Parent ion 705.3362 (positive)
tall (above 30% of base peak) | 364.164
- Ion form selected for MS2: [2M+Na]+
- Formula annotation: C19H23N3O3
- RDBE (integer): 10
- Instrument: Bruker timsTOF Pro 2
- Collision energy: 40 eV
- CCS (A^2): 260.4
